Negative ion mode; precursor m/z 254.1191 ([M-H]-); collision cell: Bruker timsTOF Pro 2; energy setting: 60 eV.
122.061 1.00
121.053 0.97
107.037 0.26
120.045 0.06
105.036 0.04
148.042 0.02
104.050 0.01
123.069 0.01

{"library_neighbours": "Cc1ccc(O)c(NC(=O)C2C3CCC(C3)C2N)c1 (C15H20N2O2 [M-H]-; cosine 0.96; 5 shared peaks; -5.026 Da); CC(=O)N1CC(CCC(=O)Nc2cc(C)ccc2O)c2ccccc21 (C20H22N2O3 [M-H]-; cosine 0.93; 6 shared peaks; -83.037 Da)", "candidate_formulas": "C16H17NO2 (+1.8 ppm), C6H15F2N7O2 (+3.3 ppm), C8H21N3O4S (+4.3 ppm), C11H17F4NO (+6.9 ppm), C10H19F2NO4 (-7.2 ppm); 16 CHNOPSFCl formulas within 10 ppm", "formula": "C16H17NO2", "precursor_ion": "C16H16NO2-", "groups": "amide; phenol; benzene ring", "smiles": "Cc1ccc(CC(=O)Nc2ccc(C)cc2O)cc1"}
